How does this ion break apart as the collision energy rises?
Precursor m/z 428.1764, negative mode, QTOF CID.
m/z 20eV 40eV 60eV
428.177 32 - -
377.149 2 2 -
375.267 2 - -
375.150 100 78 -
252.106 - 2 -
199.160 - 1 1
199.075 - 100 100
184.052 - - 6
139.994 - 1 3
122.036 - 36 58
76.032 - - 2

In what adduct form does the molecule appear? [M-H]-. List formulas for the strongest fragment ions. 375.150 C18H23N4O3S-; 122.036 C5H4N3O-. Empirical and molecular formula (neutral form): C21H27N5O3S. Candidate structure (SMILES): Cc1cc(NC(=O)c2ccc(S(=O)(=O)N(C)C3CCCCC3)cc2)n(CCC#N)n1.
